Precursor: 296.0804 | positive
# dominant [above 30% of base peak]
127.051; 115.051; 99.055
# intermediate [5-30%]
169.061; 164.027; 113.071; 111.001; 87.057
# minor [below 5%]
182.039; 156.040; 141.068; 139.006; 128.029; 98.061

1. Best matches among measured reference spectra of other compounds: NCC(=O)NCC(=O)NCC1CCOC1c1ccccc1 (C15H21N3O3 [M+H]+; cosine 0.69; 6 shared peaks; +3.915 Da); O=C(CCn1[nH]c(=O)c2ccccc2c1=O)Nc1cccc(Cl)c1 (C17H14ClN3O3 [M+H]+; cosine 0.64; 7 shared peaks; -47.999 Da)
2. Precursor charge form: [M+H]+
3. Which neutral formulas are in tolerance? C12H6FN9 (+0.4 ppm), C6H13F4N5O2S (+1.7 ppm), C9H15F2N5S2 (-1.9 ppm), C13H14ClN3O3 (+2.6 ppm), C6H16F3N5OS2 (-5.8 ppm); 44 CHNOPSFCl formulas within 10 ppm
4. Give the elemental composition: C13H14ClN3O3
5. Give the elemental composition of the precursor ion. C13H15ClN3O3+
6. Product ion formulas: 127.051 C5H7N2O2+; 115.051 C4H7N2O2+; 99.055 C4H7N2O+
7. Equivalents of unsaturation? 8
8. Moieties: amide, imide, urea, benzene ring, aryl chloride
9. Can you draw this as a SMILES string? CN1CC(=O)N(CCC(=O)Nc2cccc(Cl)c2)C1=O
10. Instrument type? Bruker timsTOF Pro 2
11. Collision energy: 40 eV
12. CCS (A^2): 235.9
